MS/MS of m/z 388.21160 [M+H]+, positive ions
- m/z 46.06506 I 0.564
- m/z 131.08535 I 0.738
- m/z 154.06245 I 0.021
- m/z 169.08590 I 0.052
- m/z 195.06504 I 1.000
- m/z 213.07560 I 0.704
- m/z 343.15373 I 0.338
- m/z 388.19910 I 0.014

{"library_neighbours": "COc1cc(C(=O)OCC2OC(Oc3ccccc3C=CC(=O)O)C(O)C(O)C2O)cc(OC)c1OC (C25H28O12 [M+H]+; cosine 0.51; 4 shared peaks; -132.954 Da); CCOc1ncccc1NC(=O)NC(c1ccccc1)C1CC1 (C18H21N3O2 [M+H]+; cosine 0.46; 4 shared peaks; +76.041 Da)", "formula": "C22H29NO5", "fragments": "343.15373 C20H23O5+, 213.07560 C10H13O5+, 195.06504 C10H11O4+, 169.08590 C9H13O3+, 131.08535 C10H11+, 46.06506 C2H8N+", "class": "Benzoic acids and derivatives", "groups": "ester, methoxy, tertiary amine, benzene ring", "smiles": "c1(OC)cc(C(=O)OCC(CC)(c2ccccc2)N(C)C)cc(OC)c1OC", "instrument": "Orbitrap ID-X", "collision_energy": "20% (normalized)"}
